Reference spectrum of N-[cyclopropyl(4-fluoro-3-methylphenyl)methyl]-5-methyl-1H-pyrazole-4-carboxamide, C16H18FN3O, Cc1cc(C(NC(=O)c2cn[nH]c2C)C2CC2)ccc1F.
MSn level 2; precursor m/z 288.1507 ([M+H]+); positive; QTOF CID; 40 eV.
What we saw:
Dominant (>30%) at m/z 109.0418 [C5H5N2O+], 123.0610 [C8H8F+], 148.0688 [C10H9F+], 163.0924 [C11H12F+].
Intermediate (5-30%) at m/z 83.0615 [C4H7N2+], 126.0666 [C5H8N3O+], 128.0628, 133.0451 [C9H6F+], 135.0610 [C9H8F+], 143.0861, 147.0611 [C10H8F+], 161.0764 [C11H10F+].
Ion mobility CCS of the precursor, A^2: 181.4
